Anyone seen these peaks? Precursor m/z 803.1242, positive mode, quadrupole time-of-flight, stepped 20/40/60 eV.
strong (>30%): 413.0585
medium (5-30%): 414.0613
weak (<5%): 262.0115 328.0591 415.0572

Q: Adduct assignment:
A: [2M+Na]+
Q: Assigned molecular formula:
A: C16H17F3N2O2S2
